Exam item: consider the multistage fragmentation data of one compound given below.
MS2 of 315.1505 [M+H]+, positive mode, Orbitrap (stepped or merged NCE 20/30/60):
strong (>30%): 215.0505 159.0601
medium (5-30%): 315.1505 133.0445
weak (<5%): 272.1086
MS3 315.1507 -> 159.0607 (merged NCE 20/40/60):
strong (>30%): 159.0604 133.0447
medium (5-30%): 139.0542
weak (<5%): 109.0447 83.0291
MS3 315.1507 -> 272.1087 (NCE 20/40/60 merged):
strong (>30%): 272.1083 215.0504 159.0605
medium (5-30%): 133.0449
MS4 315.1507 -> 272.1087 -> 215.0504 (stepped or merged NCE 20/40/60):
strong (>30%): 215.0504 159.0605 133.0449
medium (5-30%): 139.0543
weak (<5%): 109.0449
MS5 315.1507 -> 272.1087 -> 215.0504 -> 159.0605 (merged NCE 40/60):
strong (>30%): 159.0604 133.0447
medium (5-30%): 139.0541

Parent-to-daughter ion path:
C18H20FN2O2+ -(C7H12N2O2)-> C11H8F+
C18H20FN2O2+ -(C2H5N)-> C16H15FNO2+ -(C3H7N)-> C13H8FO2+ -(C2O2)-> C11H8F+
FORMULA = C18H19FN2O2
SMILES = O=C(c1ccc(Oc2ccc(F)cc2)cc1)N1CCCNCC1
